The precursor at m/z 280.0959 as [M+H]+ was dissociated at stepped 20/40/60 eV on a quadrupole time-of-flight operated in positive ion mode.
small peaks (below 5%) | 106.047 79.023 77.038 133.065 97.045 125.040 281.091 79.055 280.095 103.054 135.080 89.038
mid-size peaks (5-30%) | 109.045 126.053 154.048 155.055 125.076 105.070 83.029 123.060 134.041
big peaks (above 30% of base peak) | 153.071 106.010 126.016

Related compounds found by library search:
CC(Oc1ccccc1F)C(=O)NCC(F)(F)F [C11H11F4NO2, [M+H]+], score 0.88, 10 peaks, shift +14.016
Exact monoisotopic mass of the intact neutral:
279.0882
Molecular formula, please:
C12H13F4NO2
Product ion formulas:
153.071 C9H10FO+; 126.016 C3H3F3NO+; 106.010 C3H2F2NO+
Motif-indicating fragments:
109.045 = fluorobenzyl
Rings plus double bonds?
5
Annotated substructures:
amide, benzene ring, trifluoromethyl, aryl fluoride
Translate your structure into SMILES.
Cc1ccc(F)c(OC(C)C(=O)NCC(F)(F)F)c1
